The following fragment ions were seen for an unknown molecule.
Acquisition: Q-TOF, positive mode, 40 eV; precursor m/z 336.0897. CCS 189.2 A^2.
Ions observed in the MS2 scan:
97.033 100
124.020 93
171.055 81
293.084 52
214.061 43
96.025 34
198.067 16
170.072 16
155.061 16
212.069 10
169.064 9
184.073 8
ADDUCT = [M+H]+
NEUTRAL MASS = 335.0819
PRECURSOR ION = C17H11FN5O2+
FRAGMENTS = 171.055 C10H7N2O+, 155.061 C10H7N2+, 97.033 C5H4FN+, 96.025 C5H3FN+
FORMULA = C17H10FN5O2
SMILES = n1cccnc1Oc1ccc(-c2noc(-c3ccncc3F)n2)cc1
NAME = 2-{4-[5-(3-fluoropyridin-4-yl)-1,2,4-oxadiazol-3-yl]phenoxy}pyrimidine
